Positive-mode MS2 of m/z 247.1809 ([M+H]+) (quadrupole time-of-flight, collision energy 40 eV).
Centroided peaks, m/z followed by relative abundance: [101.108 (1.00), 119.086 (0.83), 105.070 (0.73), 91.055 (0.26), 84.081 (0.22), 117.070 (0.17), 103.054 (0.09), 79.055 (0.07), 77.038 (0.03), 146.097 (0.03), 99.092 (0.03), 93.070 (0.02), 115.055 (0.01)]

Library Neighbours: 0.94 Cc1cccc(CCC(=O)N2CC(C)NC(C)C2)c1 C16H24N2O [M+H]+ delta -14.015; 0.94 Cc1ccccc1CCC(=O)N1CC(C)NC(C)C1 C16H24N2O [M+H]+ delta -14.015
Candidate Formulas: C15H22N2O (+1.7 ppm), C12H23FN2O2 (-3.0 ppm), C14H27ClO (-5.8 ppm), C8H19FN8 (+7.9 ppm); 5 CHNOPSFCl formulas within 10 ppm
Formula: C15H22N2O
Smiles: Cc1cccc(CCC(=O)N2CCNC(C)C2)c1
Name: 3-(3-methylphenyl)-1-[(3R)-3-methylpiperazin-1-yl]propan-1-one
